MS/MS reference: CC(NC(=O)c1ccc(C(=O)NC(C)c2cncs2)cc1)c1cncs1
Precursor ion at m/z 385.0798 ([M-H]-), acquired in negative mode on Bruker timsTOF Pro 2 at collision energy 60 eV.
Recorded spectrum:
peak_mz:231.0591 RelativeIntensity:5 id:C12H11N2OS-
peak_mz:231.0561 RelativeIntensity:2
peak_mz:146.0614 RelativeIntensity:14 id:C9H8NO-
peak_mz:126.0016 RelativeIntensity:27 id:C5H4NOS-
peak_mz:119.0384 RelativeIntensity:6
peak_mz:119.0352 RelativeIntensity:7
peak_mz:119.0277 RelativeIntensity:3
peak_mz:83.9919 RelativeIntensity:100 id:C3H2NS-
